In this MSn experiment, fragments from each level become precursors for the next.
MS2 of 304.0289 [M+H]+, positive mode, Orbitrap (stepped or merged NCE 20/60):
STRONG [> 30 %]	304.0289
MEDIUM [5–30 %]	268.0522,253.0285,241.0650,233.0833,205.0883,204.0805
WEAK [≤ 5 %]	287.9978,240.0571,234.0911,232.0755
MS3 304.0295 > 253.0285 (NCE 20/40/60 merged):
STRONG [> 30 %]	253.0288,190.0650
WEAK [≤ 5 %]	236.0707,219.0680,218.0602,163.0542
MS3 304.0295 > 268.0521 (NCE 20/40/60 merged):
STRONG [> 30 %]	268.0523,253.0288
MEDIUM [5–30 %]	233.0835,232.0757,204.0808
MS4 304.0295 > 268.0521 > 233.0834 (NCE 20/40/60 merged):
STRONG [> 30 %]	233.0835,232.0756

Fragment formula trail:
C16H12Cl2NO+ -(CH4Cl)-> C15H8ClNO+
C16H12Cl2NO+ -(ClH)-> C16H11ClNO+ -(Cl)-> C16H11NO+
Question: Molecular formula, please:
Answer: C16H11Cl2NO
Question: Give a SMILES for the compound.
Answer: Cn1c(=O)c(-c2ccc(Cl)cc2)c(Cl)c2ccccc21
